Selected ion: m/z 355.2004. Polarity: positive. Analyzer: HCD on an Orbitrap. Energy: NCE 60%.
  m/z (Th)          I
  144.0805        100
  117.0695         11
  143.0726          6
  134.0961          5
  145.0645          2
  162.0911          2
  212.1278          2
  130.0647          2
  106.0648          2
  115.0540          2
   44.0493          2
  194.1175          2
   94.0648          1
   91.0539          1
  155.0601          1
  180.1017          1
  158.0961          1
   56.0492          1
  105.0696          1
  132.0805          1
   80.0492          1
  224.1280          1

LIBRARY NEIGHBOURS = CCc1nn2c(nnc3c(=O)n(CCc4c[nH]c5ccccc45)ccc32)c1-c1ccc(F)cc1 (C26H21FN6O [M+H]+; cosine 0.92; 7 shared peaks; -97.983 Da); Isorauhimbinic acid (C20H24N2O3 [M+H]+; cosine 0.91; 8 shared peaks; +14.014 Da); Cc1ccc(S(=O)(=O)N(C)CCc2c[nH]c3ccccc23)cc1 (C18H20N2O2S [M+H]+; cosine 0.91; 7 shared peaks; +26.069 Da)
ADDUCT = [M+H]+
CANDIDATE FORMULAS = C14H31FN4OS2 (+2.2 ppm), C21H26N2O3 (-3.4 ppm), C19H25F3N2O (+3.5 ppm); 22 CHNOPSFCl formulas within 5 ppm
FORMULA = C21H26N2O3
CLASS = Alkaloids and derivatives / Yohimbine alkaloids
NP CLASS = Alkaloids; Tryptophan alkaloids; Yohimbine-like alkaloids
GROUPS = ester, alcohol, methoxy, tertiary amine, benzene ring, indole, piperidine
SMILES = COC(=O)C1C(O)CCC2CN3CCc4c([nH]c5ccccc45)C3CC21
MAIN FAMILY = Apocynaceae
